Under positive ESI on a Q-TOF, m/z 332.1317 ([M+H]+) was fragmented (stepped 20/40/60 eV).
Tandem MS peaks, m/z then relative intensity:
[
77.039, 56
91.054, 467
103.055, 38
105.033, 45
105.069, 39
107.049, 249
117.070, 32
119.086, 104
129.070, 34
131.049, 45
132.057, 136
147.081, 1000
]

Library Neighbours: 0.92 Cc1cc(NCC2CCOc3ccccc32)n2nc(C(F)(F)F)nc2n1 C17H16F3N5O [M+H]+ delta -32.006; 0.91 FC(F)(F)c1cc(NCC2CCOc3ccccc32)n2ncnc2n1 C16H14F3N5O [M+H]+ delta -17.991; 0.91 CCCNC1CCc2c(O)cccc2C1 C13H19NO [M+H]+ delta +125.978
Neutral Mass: 331.1242
Candidate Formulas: C12H20F3NO6 (+0.5 ppm), C18H21NO3S (+0.6 ppm), C10H17N7O6 (+1.2 ppm); 54 CHNOPSFCl formulas within 10 ppm
Formula: C18H21NO3S
Fragments: 147.081 C10H11O+, 132.057 C9H8O+, 119.086 C9H11+, 107.049 C7H7O+, 91.054 C7H7+
Smiles: Cc1ccc(S(=O)(=O)NCC2CCOc3ccccc32)cc1C
